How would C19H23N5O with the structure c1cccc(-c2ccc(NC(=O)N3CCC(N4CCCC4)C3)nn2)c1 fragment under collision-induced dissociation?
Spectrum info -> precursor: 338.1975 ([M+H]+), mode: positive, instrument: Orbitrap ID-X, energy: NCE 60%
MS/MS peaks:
high [above 30% of base peak]: 70.0651 [C4H8N+] / 113.1074 [C6H13N2+] / 141.1388 [C8H17N2+] / 155.0605 [C10H7N2+] / 198.0665 [C11H8N3O+]
mid [5-30%]: 72.0807 [C4H10N+] / 84.0808 [C5H10N+] / 95.0492 / 96.0808 [C6H10N+] / 124.1122 [C8H14N+]
low [below 5%]: 112.1122 [C7H14N+] / 170.0717 [C10H8N3+]
